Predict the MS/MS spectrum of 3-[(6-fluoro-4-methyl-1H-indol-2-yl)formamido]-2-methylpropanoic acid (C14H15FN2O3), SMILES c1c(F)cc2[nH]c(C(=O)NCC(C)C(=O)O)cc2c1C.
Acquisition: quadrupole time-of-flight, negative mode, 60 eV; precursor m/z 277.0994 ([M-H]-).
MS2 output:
Large, above 30% of base peak: 148.057
Medium, 5-30%: 128.051,147.049
Small, below 5%: 133.033,172.043,173.052
